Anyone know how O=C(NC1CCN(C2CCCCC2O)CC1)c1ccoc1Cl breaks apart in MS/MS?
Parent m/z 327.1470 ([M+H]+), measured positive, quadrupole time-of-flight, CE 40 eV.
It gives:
182.1549 (I=100) 128.9746 (I=94) 198.0327 (I=67) 309.1376 (I=58) 84.0815 (I=55) 212.0484 (I=52) 81.0705 (I=30) 184.0170 (I=24) 327.1475 (I=23) 164.1440 (I=23) 229.0745 (I=13) 79.0547 (I=12) 110.0975 (I=8) 112.1129 (I=7) 121.1018 (I=6) 93.0702 (I=5) 146.0011 (I=5) 128.1084 (I=4) 180.1395 (I=4) 82.0655 (I=3)
